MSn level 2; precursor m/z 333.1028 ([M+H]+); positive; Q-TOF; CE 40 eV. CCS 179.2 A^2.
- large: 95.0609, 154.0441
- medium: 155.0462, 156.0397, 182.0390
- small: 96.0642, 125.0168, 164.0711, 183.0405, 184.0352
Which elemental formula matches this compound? C15H16N4O3S. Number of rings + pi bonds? 10. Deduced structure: Cc1cc(N)nc(SCC(=O)Nc2ccc3c(c2)OCCO3)n1.
